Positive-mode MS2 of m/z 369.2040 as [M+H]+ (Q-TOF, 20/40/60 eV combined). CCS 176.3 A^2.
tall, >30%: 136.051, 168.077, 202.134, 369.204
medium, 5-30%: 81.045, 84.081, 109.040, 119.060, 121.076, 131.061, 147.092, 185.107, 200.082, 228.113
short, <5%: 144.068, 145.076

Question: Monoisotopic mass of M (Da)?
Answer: 368.1961
Question: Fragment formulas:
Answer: 202.134 C12H16N3+, 168.077 C7H10N3O2+, 136.051 C6H6N3O+
Question: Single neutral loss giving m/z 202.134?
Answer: C7H9N3O2
Question: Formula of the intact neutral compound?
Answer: C19H24N6O2
Question: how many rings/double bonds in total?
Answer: 11
Question: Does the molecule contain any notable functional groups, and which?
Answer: methoxy; urea; pyridine; piperidine; pyrazole
Question: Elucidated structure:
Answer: COCCn1cc(NC(=O)N2CCC(c3c[nH]c4ncccc34)CC2)cn1
